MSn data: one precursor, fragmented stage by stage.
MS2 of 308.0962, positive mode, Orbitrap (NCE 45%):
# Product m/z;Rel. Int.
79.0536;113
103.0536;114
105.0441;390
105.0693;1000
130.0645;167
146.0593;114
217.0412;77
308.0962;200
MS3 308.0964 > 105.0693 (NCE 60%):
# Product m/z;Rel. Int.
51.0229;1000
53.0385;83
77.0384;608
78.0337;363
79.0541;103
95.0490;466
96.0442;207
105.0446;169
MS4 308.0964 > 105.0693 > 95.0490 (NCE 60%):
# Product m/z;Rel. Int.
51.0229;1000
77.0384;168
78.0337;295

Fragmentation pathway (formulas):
C16H14N5S+ -(C8H5N5S)-> C8H9+
1. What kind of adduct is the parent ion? [M+H]+
2. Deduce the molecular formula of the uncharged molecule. C16H13N5S
3. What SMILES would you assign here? n12nc(CCc3ccccc3)sc1nnc2-c1ccccn1
